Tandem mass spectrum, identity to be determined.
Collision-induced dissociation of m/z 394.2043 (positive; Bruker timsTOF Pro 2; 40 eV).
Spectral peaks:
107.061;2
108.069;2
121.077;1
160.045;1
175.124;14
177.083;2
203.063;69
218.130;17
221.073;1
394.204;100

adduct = [M+H]+
formula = C22H24FN5O
smiles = Cc1cc(C(=O)NCC2CCN(c3ccncc3)CC2)nn1-c1ccc(F)cc1
